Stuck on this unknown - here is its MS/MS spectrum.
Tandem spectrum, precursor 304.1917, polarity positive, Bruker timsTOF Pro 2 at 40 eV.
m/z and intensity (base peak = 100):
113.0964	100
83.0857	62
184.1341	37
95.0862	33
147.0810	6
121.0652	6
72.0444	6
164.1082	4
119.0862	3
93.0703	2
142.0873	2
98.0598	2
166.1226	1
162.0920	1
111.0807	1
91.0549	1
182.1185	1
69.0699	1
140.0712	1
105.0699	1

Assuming [M+H]+, what neutral mass results? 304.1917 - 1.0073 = 303.1844 Da.
Mass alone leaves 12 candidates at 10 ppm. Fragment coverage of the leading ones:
C15H26FNO4 -0.5 ppm, 91%
C11H25N7OS +1.0 ppm, 97%
C18H25NO3 +3.2 ppm, 100%
C12H26N5O2P +6.6 ppm, 97%
C11H22FN7O2 +8.3 ppm, 97%
Tied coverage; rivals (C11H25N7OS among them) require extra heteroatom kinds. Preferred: C18H25NO3, +3.2 ppm, RDBE 7.
Explaining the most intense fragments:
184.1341 C10H18NO2+, loss of C8H8O
147.0810 C10H11O+, loss of C8H15NO2
113.0964 C7H13O+, loss of C11H13NO2
95.0862 C7H11+, loss of C11H15NO3
83.0857 C6H11+, loss of C12H15NO3
Fragment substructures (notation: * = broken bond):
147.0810 *CCOc1ccc(C)cc1C*
113.0964 *C1OCCC1C(C)C
83.0857 *CCC(*)C(C)C
Result: 7-methyl-4-[(2R,3R)-3-(propan-2-yl)oxolane-2-carbonyl]-2,3,4,5-tetrahydro-1,4-benzoxazepine | C18H25NO3 | Cc1ccc2c(c1)CN(C(=O)C1OCCC1C(C)C)CCO2
